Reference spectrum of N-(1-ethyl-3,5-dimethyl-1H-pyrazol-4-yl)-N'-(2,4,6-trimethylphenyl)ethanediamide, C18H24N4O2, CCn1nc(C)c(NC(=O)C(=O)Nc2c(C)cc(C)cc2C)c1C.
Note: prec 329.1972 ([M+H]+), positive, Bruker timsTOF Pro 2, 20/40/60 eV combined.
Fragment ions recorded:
69.0449 4
95.0607 5 C5H7N2+
121.0402 3 C6H5N2O+
138.0668 35 C6H8N3O+
166.0982 100 C8H12N3O+
329.1974 42 C18H25N4O2+
CCS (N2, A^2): 192.5
